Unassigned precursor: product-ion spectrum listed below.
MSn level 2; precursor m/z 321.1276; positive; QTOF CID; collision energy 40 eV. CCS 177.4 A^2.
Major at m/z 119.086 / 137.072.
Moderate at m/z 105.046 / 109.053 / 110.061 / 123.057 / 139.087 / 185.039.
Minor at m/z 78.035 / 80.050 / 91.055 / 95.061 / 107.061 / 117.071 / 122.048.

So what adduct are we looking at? [M+H]+
So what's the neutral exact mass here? 320.1195
Fragment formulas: 139.087 C7H11N2O+; 137.072 C7H9N2O+; 119.086 C9H11+; 110.061 C6H8NO+; 109.053 C6H7NO+
What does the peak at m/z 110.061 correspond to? C6H8NO+
Which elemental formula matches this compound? C16H20N2O3S
IHD? 8
Translate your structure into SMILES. O(C)c1cc(CNS(=O)(=O)Cc2ccc(C)c(C)c2)ccn1
Identify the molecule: 1-(3,4-dimethylphenyl)-N-[(2-methoxypyridin-4-yl)methyl]methanesulfonamide
